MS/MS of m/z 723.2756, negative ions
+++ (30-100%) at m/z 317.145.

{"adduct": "[2M-H]-", "formula": "C17H22N4O3S", "smiles": "CC(C)(C)c1cc(C(=O)N2CCC(c3ncc(C(=O)O)s3)CC2)[nH]n1", "instrument": "Bruker timsTOF Pro 2", "collision_energy": "40 eV", "ccs": "270.1"}
